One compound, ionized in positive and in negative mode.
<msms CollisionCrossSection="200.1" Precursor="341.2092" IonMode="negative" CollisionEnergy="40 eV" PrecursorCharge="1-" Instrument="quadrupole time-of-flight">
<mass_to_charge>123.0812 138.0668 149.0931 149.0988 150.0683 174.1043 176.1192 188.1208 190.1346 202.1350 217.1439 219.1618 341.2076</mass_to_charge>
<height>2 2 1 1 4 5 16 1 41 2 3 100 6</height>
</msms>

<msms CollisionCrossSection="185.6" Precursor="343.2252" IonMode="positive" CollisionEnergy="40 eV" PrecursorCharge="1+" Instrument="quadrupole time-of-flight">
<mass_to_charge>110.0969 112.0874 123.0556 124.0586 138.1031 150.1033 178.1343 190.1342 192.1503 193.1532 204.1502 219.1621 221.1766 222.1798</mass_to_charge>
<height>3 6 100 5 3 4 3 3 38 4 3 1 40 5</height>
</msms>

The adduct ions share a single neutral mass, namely 342.2165 from 341.2092 as [M-H]-; 342.2179 from 343.2252 as [M+H]+.
{"formula": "C18H26N6O", "fragments": "from the [M+H]+ precursor, 221.1766 C12H21N4+; 192.1503 C11H18N3+; 150.1033 C8H12N3+; 123.0556 C6H7N2O+; 112.0874 C5H10N3+", "smiles": "Cc1[nH]nc(C(=O)N2CC(c3nc(C(C)C)n[nH]3)C(C3CC3)C2)c1C"}
